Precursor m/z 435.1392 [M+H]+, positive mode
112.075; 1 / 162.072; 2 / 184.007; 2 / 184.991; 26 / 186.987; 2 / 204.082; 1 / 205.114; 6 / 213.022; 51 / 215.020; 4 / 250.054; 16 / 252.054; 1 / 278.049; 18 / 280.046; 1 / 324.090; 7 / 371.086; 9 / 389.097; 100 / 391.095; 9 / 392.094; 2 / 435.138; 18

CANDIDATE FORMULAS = C21H23FN2O5S (+1.7 ppm), C10H23ClF4N6O6 (+3.6 ppm), C19H27ClO9 (-5.6 ppm), C22H14N10O (-7.6 ppm), C15H21F2N6O5P (+9.2 ppm); 254 CHNOPSFCl formulas within 10 ppm
FORMULA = C21H23FN2O5S
PRECURSOR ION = C21H24FN2O5S+
FRAGMENTS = 389.097 C19H18FN2O4S+, 278.049 C13H12NO4S+, 250.054 C12H12NO3S+
NEUTRAL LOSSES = C2H6O (ethanol) to 389.097
SMILES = CCOC(=O)c1ccccc1S(=O)(=O)N1CCC(C(=O)Nc2ccc(F)cc2)CC1
INSTRUMENT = Bruker timsTOF Pro 2
COLLISION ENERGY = 20 eV
CCS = 205.4
